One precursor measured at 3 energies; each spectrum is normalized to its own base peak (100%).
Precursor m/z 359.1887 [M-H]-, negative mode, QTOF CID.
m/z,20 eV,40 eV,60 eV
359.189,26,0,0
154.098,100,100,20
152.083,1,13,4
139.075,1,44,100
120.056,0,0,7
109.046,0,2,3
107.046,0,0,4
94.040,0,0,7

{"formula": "C19H25FN4O2", "smiles": "C(c1cccc(F)c1)C1CCCN1C(=O)Nc1cc(CCOC)nn1C"}
